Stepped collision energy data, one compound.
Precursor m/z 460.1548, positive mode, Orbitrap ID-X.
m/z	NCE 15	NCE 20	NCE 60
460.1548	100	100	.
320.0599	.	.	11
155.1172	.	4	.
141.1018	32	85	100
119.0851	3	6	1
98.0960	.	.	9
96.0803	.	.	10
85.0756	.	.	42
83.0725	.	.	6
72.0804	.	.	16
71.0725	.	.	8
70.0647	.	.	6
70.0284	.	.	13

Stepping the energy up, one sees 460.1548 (C22H24ClFN5O3+) lose its lead to 141.1018 (C7H13N2O+).
By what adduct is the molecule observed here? [M+H]+. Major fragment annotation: 320.0599 C15H12ClFN3O2+, 141.1018 C7H13N2O+, 85.0756 C4H9N2+, 72.0804 C4H10N+, 70.0284 C3H4NO+. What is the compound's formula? C22H23ClFN5O3. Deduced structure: COc1cc2ncnc(Nc3cccc(Cl)c3F)c2cc1OC(=O)N1CCN(C)CC1C.
